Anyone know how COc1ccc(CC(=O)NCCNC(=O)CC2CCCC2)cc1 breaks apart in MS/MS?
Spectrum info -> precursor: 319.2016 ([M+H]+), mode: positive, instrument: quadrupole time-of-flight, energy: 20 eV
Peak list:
83.0867 28
121.0658 58
153.1392 102
154.1237 353
171.1497 235
191.1185 471
192.1028 999
209.1290 933
319.2027 289
